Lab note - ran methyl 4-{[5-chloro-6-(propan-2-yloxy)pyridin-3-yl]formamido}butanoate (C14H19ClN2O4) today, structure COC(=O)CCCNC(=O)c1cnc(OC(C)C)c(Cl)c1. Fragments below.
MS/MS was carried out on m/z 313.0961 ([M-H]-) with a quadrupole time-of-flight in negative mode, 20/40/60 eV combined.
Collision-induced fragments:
126.9826|23 = C5H2ClNO-,127.9915|470 = C5H3ClNO-,170.0376|76 = C8H9ClNO-,253.0758|36 = C12H14ClN2O2-,281.0704|999 = C13H14ClN2O3-
CCS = 182.9
